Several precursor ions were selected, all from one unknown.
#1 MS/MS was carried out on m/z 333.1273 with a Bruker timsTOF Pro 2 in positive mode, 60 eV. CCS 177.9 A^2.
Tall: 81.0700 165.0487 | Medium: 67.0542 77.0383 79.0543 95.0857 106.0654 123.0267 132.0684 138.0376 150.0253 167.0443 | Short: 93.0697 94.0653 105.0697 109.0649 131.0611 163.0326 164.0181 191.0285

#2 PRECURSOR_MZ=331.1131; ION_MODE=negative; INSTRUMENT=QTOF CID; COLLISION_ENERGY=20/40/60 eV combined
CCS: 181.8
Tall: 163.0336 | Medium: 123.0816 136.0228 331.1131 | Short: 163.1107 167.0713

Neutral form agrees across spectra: 332.1200 from 333.1273 as [M+H]+; 332.1204 from 331.1131 as [M-H]-.
Formula	C17H20N2O3S
Fragments	from the [M-H]- precursor, 167.0713 C9H11O3-; 163.0336 C8H7N2S-; 136.0228 C7H6NS-; 123.0816 C8H11O-
Smiles	Cc1ccc2nc(NC(=O)CC3(CC(=O)O)CCCC3)sc2c1
